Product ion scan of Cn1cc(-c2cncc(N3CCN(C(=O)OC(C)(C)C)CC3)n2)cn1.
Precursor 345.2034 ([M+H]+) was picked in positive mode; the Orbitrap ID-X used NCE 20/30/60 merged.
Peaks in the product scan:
#mz,relative abundance [%],Annotation
56.0494,3,C3H6N+
70.0650,2,C4H8N+
80.0494,2,C5H6N+
83.0603,2,C4H7N2+
85.0759,5,C4H9N2+
109.0760,5,C6H9N2+
134.0713,3,C7H8N3+
161.0822,11,C8H9N4+
162.0900,8,C8H10N4+
175.0980,2,C9H11N4+
202.1088,36,C10H12N5+
245.1510,57,C12H17N6+
289.1412,100,C13H17N6O2+
345.2036,18,C17H25N6O2+
